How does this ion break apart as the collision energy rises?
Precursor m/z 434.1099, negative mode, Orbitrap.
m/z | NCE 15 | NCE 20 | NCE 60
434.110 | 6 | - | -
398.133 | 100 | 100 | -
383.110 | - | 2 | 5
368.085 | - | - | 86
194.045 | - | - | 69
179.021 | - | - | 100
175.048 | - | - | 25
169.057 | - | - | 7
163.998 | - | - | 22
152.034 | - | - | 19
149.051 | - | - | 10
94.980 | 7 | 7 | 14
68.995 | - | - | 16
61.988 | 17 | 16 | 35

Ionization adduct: [M+Cl]-. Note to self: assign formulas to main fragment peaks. 398.133 C18H19F3N3O4-, 368.085 C16H13F3N3O4-, 194.045 C9H8NO4-, 175.048 C7H6F3N2-, 68.995 CF3-. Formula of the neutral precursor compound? C18H20F3N3O4. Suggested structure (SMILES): COc1cc(NC(=O)Cn2nc(C(F)(F)F)c3c2CCC3)cc(OC)c1OC. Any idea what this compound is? 2-[3-(trifluoromethyl)-5,6-dihydrocyclopenta[c]pyrazol-1(4H)-yl]-N-(3,4,5-trimethoxyphenyl)acetamide.
